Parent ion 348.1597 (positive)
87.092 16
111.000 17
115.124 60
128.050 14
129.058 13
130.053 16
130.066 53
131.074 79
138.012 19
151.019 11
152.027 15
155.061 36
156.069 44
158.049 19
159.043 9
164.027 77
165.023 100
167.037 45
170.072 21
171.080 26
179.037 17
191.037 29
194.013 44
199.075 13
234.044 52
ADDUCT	[M+H]+
CANDIDATE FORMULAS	C11H26FN3O6S (-0.6 ppm), C17H22ClN5O (+3.3 ppm), C14H28ClF2NO2S (+7.7 ppm); 59 CHNOPSFCl formulas within 10 ppm
FORMULA	C17H22ClN5O
RDBE	9
SMILES	Cc1cc(NC(=O)N2CCCN(C)CC2)nn1-c1ccc(Cl)cc1
INSTRUMENT	Bruker timsTOF Pro 2
COLLISION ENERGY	60 eV
CCS	178.5
